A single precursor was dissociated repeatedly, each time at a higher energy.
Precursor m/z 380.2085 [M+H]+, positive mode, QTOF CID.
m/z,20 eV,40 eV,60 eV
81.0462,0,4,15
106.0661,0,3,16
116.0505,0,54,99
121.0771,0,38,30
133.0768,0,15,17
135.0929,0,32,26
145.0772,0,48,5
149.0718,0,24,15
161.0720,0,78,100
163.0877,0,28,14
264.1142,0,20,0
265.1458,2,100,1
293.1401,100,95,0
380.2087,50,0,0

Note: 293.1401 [C17H17N4O+] is the top peak at low CE, replaced by 161.0720 [C9H9N2O+] once the energy is high.
{"fragments": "293.1401 C17H17N4O+; 265.1458 C16H17N4+; 264.1142 C16H14N3O+; 163.0877 C9H11N2O+; 161.0720 C9H9N2O+; 149.0718 C8H9N2O+; 145.0772 C9H9N2+; 135.0929 C8H11N2+", "formula": "C21H25N5O2", "smiles": "N#Cc1ccc(CNCC2CCn3ncc(C(=O)N4CCOCC4)c3C2)cc1"}
